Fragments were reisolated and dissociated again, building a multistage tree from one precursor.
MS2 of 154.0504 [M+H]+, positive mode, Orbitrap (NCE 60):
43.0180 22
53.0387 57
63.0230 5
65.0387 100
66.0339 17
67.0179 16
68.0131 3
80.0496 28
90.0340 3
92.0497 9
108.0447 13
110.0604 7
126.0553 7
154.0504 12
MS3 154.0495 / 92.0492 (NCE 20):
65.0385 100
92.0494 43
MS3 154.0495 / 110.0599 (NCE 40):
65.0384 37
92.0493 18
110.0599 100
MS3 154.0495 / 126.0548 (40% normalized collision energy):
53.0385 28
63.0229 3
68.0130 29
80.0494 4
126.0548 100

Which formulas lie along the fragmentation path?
C7H8NO3+, minus CH2O3 gives C6H6N+
C7H8NO3+, minus CO2 gives C6H8NO+
C7H8NO3+, minus CO gives C6H8NO2+
What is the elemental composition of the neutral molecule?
C7H7NO3
Which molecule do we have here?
4-methyl-6-oxo-1,6-dihydropyridine-3-carboxylic acid
Propose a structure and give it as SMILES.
Cc1cc(=O)[nH]cc1C(=O)O
